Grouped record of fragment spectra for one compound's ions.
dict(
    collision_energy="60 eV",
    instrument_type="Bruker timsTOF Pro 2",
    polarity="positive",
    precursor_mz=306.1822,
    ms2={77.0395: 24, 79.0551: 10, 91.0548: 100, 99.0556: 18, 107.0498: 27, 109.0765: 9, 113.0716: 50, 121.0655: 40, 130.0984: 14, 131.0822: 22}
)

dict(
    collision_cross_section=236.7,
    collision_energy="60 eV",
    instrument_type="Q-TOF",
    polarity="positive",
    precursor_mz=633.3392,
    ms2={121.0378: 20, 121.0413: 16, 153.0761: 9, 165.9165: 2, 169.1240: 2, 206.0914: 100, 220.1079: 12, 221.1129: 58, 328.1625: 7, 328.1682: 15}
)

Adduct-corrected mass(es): 305.1749 from 306.1822 as [M+H]+; 305.1750 from 633.3392 as [2M+Na]+.
{"formula": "C16H23N3O3", "fragments": "from the [M+H]+ precursor, 121.0655 C8H9O+; 113.0716 C5H9N2O+; 107.0498 C7H7O+; 91.0548 C7H7+; 77.0395 C6H5+", "smiles": "CCC(Oc1ccccc1C)C(=O)N1CC(NC(=O)NC)C1", "name": "3-methyl-1-{1-[2-(2-methylphenoxy)butanoyl]azetidin-3-yl}urea"}
